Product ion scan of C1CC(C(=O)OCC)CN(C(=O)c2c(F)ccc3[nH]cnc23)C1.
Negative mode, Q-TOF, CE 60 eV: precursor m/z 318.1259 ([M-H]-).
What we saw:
abundant (30-100%) | 115.0298, 135.0361
less abundant (5-30%) | 88.0194
low abundance (0-5%) | 108.0265, 134.0282, 160.0314
Collision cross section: 171.6
